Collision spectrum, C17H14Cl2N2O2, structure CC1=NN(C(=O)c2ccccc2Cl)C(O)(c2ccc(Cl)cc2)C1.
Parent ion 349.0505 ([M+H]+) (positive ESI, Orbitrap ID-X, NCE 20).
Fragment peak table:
138.9941:100 193.0524:8 195.0316:8 349.0503:4
